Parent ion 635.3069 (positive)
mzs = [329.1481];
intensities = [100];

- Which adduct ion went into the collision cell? [2M+Na]+
- Write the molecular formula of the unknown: C16H22N2O4
- Precursor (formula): C32H44N4NaO8+
- Instrument: Bruker timsTOF Pro 2
- CE: 20/40/60 eV combined
- Collision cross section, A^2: 246.9
